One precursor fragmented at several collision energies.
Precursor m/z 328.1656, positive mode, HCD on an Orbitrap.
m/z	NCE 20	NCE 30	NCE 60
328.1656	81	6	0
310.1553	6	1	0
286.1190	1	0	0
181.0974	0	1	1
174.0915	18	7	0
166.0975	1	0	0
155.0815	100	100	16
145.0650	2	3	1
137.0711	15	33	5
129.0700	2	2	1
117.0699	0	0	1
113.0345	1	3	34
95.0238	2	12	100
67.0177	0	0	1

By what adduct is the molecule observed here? [M+H]+. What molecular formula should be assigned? C18H21N3O3. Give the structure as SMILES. CC(C)n1ccc(C(=O)N2CC(C(=O)O)C(c3ccccc3)C2)n1.
